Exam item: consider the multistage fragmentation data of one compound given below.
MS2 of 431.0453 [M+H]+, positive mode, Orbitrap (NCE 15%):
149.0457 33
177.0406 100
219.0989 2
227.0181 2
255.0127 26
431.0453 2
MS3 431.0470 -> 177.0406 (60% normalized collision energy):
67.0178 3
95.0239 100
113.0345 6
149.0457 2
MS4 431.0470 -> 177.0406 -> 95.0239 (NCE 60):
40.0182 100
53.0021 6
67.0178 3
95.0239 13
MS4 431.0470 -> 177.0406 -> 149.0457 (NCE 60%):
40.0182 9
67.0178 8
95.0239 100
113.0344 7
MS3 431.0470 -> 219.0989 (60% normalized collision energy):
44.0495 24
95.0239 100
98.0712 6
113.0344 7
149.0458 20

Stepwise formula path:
C17H16BrN6O3+ -(C10H11BrN2O)-> C7H5N4O2+ -(C3H2N2O)-> C4H3N2O+
C17H16BrN6O3+ -(C10H11BrN2O)-> C7H5N4O2+ -(CO)-> C6H5N4O+
C17H16BrN6O3+ -(C8H5BrO2)-> C9H11N6O+
Provide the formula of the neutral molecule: C17H15BrN6O3
Resolved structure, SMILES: O=C1NCCN(C(=O)Cn2ncn3nccc3c2=O)C1c1ccccc1Br
